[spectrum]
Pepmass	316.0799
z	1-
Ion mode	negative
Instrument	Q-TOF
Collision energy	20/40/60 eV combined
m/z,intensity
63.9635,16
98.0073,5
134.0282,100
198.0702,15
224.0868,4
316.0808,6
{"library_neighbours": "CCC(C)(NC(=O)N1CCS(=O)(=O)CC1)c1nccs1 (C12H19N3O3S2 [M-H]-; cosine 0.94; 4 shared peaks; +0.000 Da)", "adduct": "[M-H]-", "candidate_formulas": "C14H14F3NO4 (-1.0 ppm), C9H20NO9P (-1.2 ppm), C12H19N3O3S2 (+1.2 ppm), C12H11F4N5O (-8.8 ppm); 57 CHNOPSFCl formulas within 10 ppm", "formula": "C12H19N3O3S2", "groups": "sulfone; urea; thiazole", "smiles": "Cc1csc(C(C)(C)NC(=O)N2CCS(=O)(=O)CC2)n1"}
